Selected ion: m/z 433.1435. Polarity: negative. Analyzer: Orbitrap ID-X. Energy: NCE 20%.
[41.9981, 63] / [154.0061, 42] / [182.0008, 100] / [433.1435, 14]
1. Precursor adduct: [M-H]-
2. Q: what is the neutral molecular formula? C21H24ClFN4O3
3. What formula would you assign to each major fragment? 41.9981 CNO-
4. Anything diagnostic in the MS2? 41.9981 = cyanate
5. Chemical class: Benzenoids > Benzene and substituted derivatives > N-phenylureas
6. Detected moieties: amide, tertiary amine, urea, benzene ring, piperazine, aryl fluoride, aryl chloride
7. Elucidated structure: c1cc(F)ccc1CN1CCN(C(=O)COc2ccc(Cl)cc2NC(N)=O)C(C)C1
